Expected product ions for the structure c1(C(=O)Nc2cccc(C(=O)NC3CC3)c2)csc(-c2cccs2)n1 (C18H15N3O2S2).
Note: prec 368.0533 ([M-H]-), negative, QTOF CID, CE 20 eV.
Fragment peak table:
# ProductMz,Abund,assignment
118.0299,2,C7H4NO-
165.9795,13,C7H4NS2-
201.0670,96,C11H9N2O2-
368.0539,100,C18H14N3O2S2-
